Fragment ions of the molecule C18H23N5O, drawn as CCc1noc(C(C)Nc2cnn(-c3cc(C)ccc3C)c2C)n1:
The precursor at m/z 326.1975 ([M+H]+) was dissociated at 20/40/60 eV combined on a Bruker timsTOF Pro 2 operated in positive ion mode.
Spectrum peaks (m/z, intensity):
77.039=0.08, 79.054=0.09, 83.060=0.08, 103.055=0.07, 105.070=0.31, 107.060=0.21, 131.073=0.12, 144.081=0.07, 146.096=0.37, 158.095=0.09, 185.107=0.10, 186.108=0.08, 201.126=0.07, 228.150=0.87, 326.198=1.00
Collision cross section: 183.4
